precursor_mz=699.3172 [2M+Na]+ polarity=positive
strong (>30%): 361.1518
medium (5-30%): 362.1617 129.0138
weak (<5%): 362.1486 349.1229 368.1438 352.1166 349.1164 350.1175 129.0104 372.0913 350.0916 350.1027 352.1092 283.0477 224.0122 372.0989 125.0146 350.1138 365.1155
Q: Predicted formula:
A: C20H22N2O3
Q: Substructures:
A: amide; phenol; benzene ring; piperazine
Q: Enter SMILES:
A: Cc1cccc(C(=O)N2CCN(C(=O)c3cccc(O)c3)CC2)c1C
Q: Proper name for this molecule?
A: 3-[4-(2,3-dimethylbenzoyl)piperazine-1-carbonyl]phenol
Q: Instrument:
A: Bruker timsTOF Pro 2
Q: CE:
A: 40 eV
Q: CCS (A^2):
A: 258.1
